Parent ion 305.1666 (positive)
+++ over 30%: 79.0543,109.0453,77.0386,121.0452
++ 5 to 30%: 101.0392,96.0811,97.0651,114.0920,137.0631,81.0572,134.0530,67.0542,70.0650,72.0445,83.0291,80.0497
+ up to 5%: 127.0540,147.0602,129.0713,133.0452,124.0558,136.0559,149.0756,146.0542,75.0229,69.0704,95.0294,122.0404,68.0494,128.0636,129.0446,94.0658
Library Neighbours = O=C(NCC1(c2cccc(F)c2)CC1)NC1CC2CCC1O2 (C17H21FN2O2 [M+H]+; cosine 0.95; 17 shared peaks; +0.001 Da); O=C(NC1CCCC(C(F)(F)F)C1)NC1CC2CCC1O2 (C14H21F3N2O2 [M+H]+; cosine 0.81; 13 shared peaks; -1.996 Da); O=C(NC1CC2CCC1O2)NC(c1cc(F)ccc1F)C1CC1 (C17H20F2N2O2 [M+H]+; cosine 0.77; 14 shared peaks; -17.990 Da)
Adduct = [M+H]+
Formula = C17H21FN2O2
Fragments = 137.0631 C8H8FN+, 121.0452 C8H6F+, 114.0920 C6H12NO+, 109.0453 C7H6F+, 97.0651 C6H9O+, 96.0811 C6H10N+, 79.0543 C6H7+, 77.0386 C6H5+
Groups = urea; benzene ring; aryl fluoride
Smiles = O=C(NCC1(c2ccc(F)cc2)CC1)NC1CC2CCC1O2
Instrument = Bruker timsTOF Pro 2
Collision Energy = 60 eV
Ccs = 165.8
